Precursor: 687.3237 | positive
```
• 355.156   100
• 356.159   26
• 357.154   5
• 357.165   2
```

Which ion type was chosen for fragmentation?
[2M+Na]+
What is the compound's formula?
C17H24N4OS
Which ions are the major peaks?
355.156 C17H24N4NaOS+
MS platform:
Bruker timsTOF Pro 2
Collision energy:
60 eV
Collision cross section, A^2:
248.6
